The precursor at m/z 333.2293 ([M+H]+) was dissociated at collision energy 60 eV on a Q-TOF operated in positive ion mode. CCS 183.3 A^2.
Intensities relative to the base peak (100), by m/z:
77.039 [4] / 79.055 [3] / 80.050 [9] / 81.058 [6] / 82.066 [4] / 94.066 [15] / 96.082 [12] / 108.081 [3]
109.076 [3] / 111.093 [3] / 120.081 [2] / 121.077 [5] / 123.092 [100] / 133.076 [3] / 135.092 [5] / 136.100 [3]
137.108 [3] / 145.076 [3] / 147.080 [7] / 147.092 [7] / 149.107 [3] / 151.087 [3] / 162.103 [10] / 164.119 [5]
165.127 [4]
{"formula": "C18H28N4O2", "groups": "secondary amine; pyrazole", "smiles": "n1c(C)c(C2OCCC2NCc2ncc(C(C)(C)C)o2)c(C)n1C"}
